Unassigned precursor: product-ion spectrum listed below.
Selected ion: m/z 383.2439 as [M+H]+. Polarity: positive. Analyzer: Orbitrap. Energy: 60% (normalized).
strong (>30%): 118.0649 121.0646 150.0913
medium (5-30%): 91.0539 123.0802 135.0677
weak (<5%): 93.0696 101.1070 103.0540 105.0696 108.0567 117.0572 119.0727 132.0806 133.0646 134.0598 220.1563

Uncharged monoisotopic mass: 382.2369
Proposed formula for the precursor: C22H31N4O2+
Which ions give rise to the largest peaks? 150.0913 C9H12NO+; 121.0646 C8H9O+; 118.0649 C8H8N+
m/z 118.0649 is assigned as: C8H8N+
Loss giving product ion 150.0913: C13H19N3O
Which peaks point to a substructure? 91.0539 = benzyl/tropylium
Determine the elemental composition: C22H30N4O2
Double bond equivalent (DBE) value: 10
Predicted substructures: methoxy; tertiary amine; urea; benzene ring; piperazine
Connectivity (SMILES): COc1ccc(C(CNC(=O)Nc2cccc(C)c2)N2CCN(C)CC2)cc1
